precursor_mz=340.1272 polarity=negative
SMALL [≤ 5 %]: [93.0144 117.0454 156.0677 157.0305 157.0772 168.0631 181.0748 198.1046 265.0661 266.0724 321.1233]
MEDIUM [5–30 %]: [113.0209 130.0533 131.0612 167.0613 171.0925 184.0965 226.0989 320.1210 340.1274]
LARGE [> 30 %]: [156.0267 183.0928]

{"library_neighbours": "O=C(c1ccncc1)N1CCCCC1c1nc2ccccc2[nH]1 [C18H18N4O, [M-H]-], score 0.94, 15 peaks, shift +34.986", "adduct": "[M-H]-", "neutral_mass": "341.1340", "candidate_formulas": "C19H17F2N3O (+1.5 ppm), C11H24N3O7P (-2.1 ppm), C16H24ClN3OS (+4.7 ppm), C14H26ClFNO3P (+6.4 ppm), C10H21ClFN7O3 (-9.9 ppm); 56 CHNOPSFCl formulas within 10 ppm", "formula": "C19H17F2N3O", "precursor_ion": "C19H16F2N3O-", "fragments": "320.1210 C19H15FN3O-, 183.0928 C12H11N2-, 171.0925 C11H11N2-, 167.0613 C11H7N2-, 156.0267 C7H4F2NO-, 131.0612 C8H7N2-, 130.0533 C8H6N2-, 113.0209 C6H3F2-", "smiles": "O=C(c1ccc(F)c(F)c1)N1CCCCC1c1nc2ccccc2[nH]1", "instrument": "Bruker timsTOF Pro 2", "collision_energy": "40 eV", "ccs": "180.0"}
